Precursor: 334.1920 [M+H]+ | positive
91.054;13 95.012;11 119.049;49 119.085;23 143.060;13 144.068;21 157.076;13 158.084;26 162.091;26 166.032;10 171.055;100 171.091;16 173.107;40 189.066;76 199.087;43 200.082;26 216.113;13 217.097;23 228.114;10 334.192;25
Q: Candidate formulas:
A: C8H22F3N9O2 (-0.4 ppm), C21H23N3O (+1.8 ppm), C20H28ClNO (-3.7 ppm), C13H27F4N3S (-4.4 ppm); 14 CHNOPSFCl formulas within 5 ppm
Q: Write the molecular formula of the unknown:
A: C21H23N3O
Q: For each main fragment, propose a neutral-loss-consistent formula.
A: 200.082 C11H10N3O+; 199.087 C12H11N2O+; 173.107 C11H13N2+; 171.055 C10H7N2O+; 162.091 C10H12NO+; 158.084 C10H10N2+; 144.068 C9H8N2+; 119.085 C9H11+
Q: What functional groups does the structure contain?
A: amide; benzene ring; pyridine
Q: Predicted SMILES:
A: CCn1cc(-c2ccncc2)cc1C(=O)NCc1cc(C)ccc1C
Q: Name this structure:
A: N-[(2,5-DIMETHYLPHENYL)METHYL]-1-ETHYL-4-(PYRIDIN-4-YL)-1H-PYRROLE-2-CARBOXAMIDE
Q: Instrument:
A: Orbitrap ID-X
Q: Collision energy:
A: 60% (normalized)
